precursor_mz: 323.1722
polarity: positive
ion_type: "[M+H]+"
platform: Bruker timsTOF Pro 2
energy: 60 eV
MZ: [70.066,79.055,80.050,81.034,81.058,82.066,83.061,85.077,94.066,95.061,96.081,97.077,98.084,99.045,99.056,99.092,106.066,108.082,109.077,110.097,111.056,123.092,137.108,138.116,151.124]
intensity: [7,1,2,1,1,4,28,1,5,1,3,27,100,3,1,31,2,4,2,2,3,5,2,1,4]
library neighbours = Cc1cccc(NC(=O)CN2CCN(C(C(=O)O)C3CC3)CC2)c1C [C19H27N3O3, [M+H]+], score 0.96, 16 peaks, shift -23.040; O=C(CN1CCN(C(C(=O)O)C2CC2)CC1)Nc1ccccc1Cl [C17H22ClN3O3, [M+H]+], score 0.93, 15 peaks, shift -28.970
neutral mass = 322.1641
formula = C15H22N4O4
smiles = Cc1cc(NC(=O)CN2CCN(C(C(=O)O)C3CC3)CC2)no1
